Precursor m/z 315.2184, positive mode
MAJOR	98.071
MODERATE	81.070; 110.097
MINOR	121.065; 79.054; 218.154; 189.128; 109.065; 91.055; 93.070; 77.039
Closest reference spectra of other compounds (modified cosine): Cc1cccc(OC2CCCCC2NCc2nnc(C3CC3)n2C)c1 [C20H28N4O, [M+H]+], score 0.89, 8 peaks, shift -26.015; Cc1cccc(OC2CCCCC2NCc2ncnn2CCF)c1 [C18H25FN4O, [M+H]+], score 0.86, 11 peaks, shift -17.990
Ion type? [M+H]+
Monoisotopic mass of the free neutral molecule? 314.2107
Formulas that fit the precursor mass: C18H26N4O (+1.5 ppm), C8H24F2N10O (+2.7 ppm), C17H30O5 (+5.7 ppm); 13 CHNOPSFCl formulas within 10 ppm
What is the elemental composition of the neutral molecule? C18H26N4O
Unsaturation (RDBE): 8
Title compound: N-[(4,5-dimethyl-4H-1,2,4-triazol-3-yl)methyl]-2-(3-methylphenoxy)cyclohexan-1-amine
Write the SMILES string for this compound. Cc1cccc(OC2CCCCC2NCc2nnc(C)n2C)c1
MS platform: Bruker timsTOF Pro 2
Which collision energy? 40 eV
CCS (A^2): 177.9
